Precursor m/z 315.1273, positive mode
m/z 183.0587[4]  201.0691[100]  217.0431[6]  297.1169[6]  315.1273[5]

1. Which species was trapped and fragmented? [M+H]+
2. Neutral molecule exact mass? 314.1201
3. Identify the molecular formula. C16H18N4OS
4. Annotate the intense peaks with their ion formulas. 297.1169 C16H17N4S+; 183.0587 C8H11N2OS+
5. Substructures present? amide, benzene ring, indole, thiazole
6. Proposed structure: CC(C)CNc1nc(C(=O)Nc2cccc3[nH]ccc23)cs1
7. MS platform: Orbitrap ID-X
8. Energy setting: NCE 30
